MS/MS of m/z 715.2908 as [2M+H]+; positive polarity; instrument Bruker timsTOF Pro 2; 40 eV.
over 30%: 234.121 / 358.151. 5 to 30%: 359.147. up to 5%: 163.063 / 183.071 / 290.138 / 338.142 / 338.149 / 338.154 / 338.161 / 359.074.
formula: C15H18F3N5O2
groups: urea; imidazole; trifluoromethyl
smiles: Cc1conc1NC(=O)N(C)CC1CCc2nc(C(F)(F)F)cn2C1
